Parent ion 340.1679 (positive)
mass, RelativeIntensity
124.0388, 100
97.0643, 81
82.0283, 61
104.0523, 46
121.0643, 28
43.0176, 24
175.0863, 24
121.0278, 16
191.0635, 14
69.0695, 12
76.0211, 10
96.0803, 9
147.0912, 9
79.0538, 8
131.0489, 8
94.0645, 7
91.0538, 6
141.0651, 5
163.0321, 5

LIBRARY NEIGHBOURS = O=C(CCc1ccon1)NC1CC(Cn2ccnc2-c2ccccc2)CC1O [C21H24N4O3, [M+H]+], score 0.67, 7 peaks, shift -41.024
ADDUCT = [M+H]+
FORMULA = C16H25N3O3S
GROUPS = amide; tertiary amine; thioether
SMILES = Cc1noc(C)c1C(=O)NCC1(N2CCSCC2)CCOCC1
INSTRUMENT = Orbitrap ID-X
COLLISION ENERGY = NCE 60%
